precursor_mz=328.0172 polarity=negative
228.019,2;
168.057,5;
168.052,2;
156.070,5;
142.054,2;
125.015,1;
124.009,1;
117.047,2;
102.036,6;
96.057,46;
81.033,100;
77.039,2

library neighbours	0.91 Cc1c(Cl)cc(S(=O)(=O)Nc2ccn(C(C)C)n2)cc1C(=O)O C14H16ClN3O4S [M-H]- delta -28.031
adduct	[M-H]-
candidate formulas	C11H9F5NO3P (+1.4 ppm), C12H12ClN3O4S (+2.3 ppm), C12H15Cl2F2NOS (+7.7 ppm); 96 CHNOPSFCl formulas within 10 ppm
formula	C12H12ClN3O4S
fragments	96.057 C4H6N3-
rdbe	8
smiles	Cc1c(Cl)cc(S(=O)(=O)Nc2ccn(C)n2)cc1C(=O)O
instrument	Bruker timsTOF Pro 2
collision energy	60 eV
ccs	164.1
